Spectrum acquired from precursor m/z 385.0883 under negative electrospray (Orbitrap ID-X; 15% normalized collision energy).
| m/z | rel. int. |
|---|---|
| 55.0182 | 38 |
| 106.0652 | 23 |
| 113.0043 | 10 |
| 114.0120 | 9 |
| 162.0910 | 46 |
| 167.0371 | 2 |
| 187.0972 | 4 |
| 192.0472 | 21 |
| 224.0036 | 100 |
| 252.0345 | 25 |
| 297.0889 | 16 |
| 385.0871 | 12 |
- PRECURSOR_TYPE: [M-H]-
- Which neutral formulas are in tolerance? C14H19ClF4N4S (+0.2 ppm), C11H22F4N2O4S2 (-0.4 ppm), C20H20ClN2O2P (+1.3 ppm), C19H19ClN4OS (-3.2 ppm); 90 CHNOPSFCl formulas within 5 ppm
- Composition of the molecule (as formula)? C19H19ClN4OS
- Enter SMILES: Cc1ccc(NC(=O)C(C)Sc2nnc(C)n2-c2cccc(Cl)c2)cc1
